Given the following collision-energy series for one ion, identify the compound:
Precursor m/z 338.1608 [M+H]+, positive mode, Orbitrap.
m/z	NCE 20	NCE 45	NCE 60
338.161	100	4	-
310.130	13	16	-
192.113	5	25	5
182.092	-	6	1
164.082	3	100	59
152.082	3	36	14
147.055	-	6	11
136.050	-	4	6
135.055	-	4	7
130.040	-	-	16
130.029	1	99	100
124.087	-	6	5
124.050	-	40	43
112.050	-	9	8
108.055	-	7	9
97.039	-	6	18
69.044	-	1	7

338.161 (C18H20N5O2+) dominates at low energy and 130.029 (C8H4NO+) at high energy.
fragments	310.130 C16H16N5O2+; 192.113 C10H14N3O+; 164.082 C8H10N3O+; 152.082 C7H10N3O+; 147.055 C8H7N2O+; 130.040 C7H4N3+; 130.029 C8H4NO+; 124.050 C5H6N3O+
formula	C18H19N5O2
name	4-CYANO-N-[1-(3-ETHOXYPYRAZIN-2-YL)PYRROLIDIN-3-YL]BENZAMIDE
smiles	CCOc1nccnc1N1CCC(NC(=O)c2ccc(C#N)cc2)C1
